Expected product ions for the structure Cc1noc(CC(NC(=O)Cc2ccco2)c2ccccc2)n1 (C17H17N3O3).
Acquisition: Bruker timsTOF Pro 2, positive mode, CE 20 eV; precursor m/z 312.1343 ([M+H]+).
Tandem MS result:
         mass  norm. int. %    annotation
     106.0657            19        C7H8N+
     109.0288             3       C6H5O2+
     126.0554             8      C6H8NO2+
     131.0495             5        C9H7O+
     146.0605             3       C9H8NO+
     187.0871           100    C11H11N2O+
     214.0867            15    C13H12NO2+
CCS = 171.1
